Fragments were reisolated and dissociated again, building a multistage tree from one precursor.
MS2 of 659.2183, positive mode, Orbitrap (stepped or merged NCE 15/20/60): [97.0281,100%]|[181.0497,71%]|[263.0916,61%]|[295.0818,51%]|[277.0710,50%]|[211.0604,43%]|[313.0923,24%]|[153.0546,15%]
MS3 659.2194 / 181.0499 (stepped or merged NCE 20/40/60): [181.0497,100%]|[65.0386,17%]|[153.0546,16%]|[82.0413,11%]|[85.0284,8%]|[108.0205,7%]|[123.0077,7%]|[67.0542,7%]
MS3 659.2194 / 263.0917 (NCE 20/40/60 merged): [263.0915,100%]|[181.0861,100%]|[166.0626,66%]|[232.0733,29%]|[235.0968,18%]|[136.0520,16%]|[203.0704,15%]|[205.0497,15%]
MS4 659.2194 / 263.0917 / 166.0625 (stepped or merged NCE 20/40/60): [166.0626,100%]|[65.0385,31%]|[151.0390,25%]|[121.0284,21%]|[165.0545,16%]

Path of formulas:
C29H39O17+, minus C20H30O13 gives C9H9O4+
C29H39O17+, minus C15H24O12 gives C14H15O5+, minus C5H5O2 gives C9H10O3+
Which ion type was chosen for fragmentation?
[M+H]+
Best-fit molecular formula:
C29H38O17
Annotation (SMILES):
OCc1cc(OC)c(OC2OC(COC3OCC(O)(COC(=O)c4cc(OC)c(O)c(OC)c4)C3O)C(O)C(O)C2O)c(OC)c1
